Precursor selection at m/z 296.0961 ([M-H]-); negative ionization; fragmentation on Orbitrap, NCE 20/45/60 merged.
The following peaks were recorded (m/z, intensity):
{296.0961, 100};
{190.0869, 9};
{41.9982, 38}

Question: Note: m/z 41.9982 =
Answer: CNO-
Question: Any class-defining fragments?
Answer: 41.9982 = cyanate
Question: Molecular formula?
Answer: C14H19NO4S
Question: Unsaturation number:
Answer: 6
Question: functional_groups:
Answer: amide; sulfonamide; benzene ring
Question: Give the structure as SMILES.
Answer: CC(C)S(=O)(=O)NC(=O)c1ccc2c(c1)C(C)(C)CO2
